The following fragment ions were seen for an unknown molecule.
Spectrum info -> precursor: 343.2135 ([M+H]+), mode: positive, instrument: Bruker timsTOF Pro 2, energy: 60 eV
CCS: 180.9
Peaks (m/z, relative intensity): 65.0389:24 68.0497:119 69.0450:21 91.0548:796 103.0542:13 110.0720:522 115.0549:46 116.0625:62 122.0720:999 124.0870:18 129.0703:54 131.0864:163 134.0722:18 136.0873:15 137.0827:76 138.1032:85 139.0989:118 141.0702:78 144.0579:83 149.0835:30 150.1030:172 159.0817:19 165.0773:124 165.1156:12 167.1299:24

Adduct [M+H]+ -> M = 343.2135 - 1.0073 = 342.2062 Da
35 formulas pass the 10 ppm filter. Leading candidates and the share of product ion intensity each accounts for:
C19H26N4O2 +1.9 ppm, 100%
C12H23FN10O +6.4 ppm, 98%
C14H24F2N8 -8.7 ppm, 97%
C15H22N10 +9.7 ppm, 97%
Formula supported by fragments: C19H26N4O2, +1.9 ppm, RDBE 9.
Explaining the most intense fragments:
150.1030 C8H12N3+, loss of C11H15NO2
131.0864 C10H11+, loss of C9H16N4O2
122.0720 C6H8N3+, loss of C13H19NO2
110.0720 C5H8N3+, loss of C14H19NO2
91.0548 C7H7+, loss of C12H20N4O2; benzyl/tropylium
Assigned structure Cn1c(CNC(=O)C(C)(O)CCc2ccccc2)nnc1C1CCC1; molecular formula C19H26N4O2.
